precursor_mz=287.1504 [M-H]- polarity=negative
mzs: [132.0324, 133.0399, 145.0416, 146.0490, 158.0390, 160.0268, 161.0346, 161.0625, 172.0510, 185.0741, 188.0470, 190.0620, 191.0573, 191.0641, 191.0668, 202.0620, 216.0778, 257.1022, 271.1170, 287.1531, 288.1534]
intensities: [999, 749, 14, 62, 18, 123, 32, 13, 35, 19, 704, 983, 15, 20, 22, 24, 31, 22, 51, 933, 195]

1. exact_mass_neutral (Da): 288.1586
2. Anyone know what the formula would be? C15H20N4O2
3. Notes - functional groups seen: amide; tertiary amine; benzene ring; piperidine; imidazole
4. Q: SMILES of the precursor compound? CN1CCC(N(C)C(=O)c2ccc3[nH]c(=O)[nH]c3c2)CC1
5. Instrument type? Bruker timsTOF Pro 2
6. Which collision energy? 40 eV
7. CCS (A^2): 177.3
